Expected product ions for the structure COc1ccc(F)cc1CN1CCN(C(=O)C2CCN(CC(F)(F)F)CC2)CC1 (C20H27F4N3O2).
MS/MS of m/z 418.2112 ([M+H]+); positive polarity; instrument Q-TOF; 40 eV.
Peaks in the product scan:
109.0454 <31>, 111.0607 <10> C7H8F+, 139.0559 <100> C8H8FO+, 164.0691 <4> C7H9F3N+, 166.0843 <18> C7H11F3N+, 176.0677 <4> C8H9F3N+, 194.0793 <37> C8H11F3NO+
